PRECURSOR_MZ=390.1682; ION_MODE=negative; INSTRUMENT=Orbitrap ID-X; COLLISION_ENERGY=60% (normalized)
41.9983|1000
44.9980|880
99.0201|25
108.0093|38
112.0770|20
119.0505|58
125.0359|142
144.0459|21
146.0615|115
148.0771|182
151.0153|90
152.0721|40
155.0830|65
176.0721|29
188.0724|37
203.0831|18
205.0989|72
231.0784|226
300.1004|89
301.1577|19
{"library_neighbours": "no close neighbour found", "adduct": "[M+HCOO]-", "neutral_mass": "345.1689", "formula": "C18H23N3O4", "groups": "amide, imide, phenol, urea, benzene ring", "smiles": "CCC1(CC)NC(=O)N(CC(=O)N2CCc3ccc(O)cc3C2)C1=O"}
